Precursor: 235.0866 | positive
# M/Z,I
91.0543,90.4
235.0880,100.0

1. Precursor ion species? [M+H-H2O]+
2. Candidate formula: C15H12N2O2
3. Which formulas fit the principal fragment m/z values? 91.0543 C7H7+
4. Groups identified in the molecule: carboxylic acid, benzene ring, pyrazole
5. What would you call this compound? 1-Benzyl-1H-indazole-3-carboxylic acid
6. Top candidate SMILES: O=C(O)c1nn(Cc2ccccc2)c2ccccc12
7. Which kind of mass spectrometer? Orbitrap ID-X
8. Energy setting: 20% (normalized)
